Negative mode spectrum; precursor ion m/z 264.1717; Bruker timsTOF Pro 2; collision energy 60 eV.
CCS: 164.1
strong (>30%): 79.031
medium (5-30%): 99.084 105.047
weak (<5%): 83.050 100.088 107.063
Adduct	[M-H]-
Neutral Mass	265.1790
Formula	C14H23N3O2
Fragments	107.063 C6H7N2-, 105.047 C6H5N2-, 83.050 C5H7O-, 79.031 C4H3N2-
Smiles	CCc1ncncc1C(=O)NCC(CC)(CC)CO
